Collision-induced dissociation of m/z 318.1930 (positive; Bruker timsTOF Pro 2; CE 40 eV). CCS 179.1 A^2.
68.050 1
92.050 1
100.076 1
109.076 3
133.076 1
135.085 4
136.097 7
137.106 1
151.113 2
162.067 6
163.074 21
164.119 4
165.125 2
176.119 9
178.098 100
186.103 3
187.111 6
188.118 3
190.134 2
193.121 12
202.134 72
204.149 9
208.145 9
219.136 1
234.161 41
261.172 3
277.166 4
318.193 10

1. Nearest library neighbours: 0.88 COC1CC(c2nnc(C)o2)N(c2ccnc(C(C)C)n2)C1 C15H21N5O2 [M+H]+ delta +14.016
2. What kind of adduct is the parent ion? [M+H]+
3. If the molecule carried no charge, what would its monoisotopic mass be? 317.1852
4. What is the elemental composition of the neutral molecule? C16H23N5O2
5. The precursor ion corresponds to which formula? C16H24N5O2+
6. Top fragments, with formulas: 234.161 C13H20N3O+; 208.145 C11H18N3O+; 204.149 C12H18N3+; 202.134 C12H16N3+; 178.098 C9H12N3O+; 176.119 C10H14N3+; 164.119 C9H14N3+; 162.067 C8H8N3O+
7. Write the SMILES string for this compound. COC1CC(c2nnc(C)o2)N(c2cc(C)nc(C(C)C)n2)C1
